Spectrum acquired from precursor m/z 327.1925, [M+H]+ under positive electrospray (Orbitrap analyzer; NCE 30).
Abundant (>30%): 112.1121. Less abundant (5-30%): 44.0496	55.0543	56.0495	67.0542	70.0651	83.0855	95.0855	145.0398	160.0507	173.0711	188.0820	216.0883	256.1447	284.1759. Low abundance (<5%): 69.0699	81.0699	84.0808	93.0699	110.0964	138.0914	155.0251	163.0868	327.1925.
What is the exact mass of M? 326.1855
Composition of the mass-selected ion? C17H23N6O+
Any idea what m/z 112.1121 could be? C7H14N+
Composition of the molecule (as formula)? C17H22N6O
Identify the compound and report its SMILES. c1c(NC(=O)N2CCC(C3CC3)C2)cccc1-c1nnnn1CC
